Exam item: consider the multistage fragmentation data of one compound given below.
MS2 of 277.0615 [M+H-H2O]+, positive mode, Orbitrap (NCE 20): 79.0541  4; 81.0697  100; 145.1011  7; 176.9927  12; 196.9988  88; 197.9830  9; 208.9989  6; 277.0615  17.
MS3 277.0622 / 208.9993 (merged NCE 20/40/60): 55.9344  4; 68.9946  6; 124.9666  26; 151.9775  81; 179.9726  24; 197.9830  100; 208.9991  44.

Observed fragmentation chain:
C11H12F3N2OS+, minus C5H8 gives C6H4F3N2OS+
{"formula": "C11H13F3N2O2S", "smiles": "O=C(NCC1(O)CCCC1)c1ncsc1C(F)(F)F"}
